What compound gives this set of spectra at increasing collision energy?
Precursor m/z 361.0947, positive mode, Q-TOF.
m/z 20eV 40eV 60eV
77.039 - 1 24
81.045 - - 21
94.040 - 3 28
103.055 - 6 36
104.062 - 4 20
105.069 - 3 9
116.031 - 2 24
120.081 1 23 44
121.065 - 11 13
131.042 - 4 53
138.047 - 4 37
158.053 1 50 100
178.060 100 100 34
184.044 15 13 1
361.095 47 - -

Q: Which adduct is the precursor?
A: [M+H]+
Q: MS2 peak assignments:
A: 184.044 C8H10NO2S+; 178.060 C6H7F3N3+; 103.055 C8H7+; 81.045 C4H5N2+; 77.039 C6H5+
Q: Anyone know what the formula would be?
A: C14H15F3N4O2S
Q: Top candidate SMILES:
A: CC(c1ccc(S(N)(=O)=O)cc1)N(C)c1nccc(C(F)(F)F)n1
Q: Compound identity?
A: 4-(1-{methyl[4-(trifluoromethyl)pyrimidin-2-yl]amino}ethyl)benzene-1-sulfonamide
